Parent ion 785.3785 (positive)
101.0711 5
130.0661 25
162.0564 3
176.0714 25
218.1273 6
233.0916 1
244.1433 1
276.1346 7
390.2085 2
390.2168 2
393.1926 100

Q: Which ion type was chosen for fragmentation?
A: [2M+H]+
Q: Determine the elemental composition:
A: C22H24N4O3
Q: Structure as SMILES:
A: CCN(Cc1ccc2[nH]ccc2c1)C(=O)NC(C)c1ccc2c(c1)NC(=O)CO2
Q: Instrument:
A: Bruker timsTOF Pro 2
Q: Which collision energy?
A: stepped 20/40/60 eV
Q: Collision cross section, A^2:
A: 258.7
